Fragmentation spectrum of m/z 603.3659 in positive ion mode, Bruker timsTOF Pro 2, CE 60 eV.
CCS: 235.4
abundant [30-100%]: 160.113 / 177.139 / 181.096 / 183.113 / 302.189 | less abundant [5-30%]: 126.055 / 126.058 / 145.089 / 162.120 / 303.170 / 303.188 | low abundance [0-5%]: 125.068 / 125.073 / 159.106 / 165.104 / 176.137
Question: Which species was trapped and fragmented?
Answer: [2M+H]+
Question: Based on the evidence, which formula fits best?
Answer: C17H23N3O2
Question: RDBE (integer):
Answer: 8
Question: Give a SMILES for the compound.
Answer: c1cccc2c1N(C)CC(C)N(C(=O)C1CCNC(=O)C1)C2
